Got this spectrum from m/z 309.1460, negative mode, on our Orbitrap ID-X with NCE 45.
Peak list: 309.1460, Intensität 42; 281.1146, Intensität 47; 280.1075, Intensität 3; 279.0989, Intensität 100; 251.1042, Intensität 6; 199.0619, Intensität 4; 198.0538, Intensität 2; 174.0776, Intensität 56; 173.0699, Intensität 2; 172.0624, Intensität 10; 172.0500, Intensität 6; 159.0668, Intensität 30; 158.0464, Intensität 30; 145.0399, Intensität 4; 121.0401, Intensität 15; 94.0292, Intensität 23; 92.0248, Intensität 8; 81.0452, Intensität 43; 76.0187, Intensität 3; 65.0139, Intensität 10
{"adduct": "[M-H]-", "formula": "C16H18N6O", "smiles": "CCOc1ccc(CNc2cc(-n3ccnc3C)ncn2)cn1"}
